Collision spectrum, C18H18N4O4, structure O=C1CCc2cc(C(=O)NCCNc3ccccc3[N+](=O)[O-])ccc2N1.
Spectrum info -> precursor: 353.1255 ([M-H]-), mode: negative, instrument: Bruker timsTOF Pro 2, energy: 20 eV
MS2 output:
133.041 100 C7H5N2O-
231.078 44
317.106 33
353.126 33 C18H17N4O4-
144.057 31 C8H6N3-
121.042 18 C6H5N2O-
145.040 17 C8H5N2O-
189.067 14 C10H9N2O2-
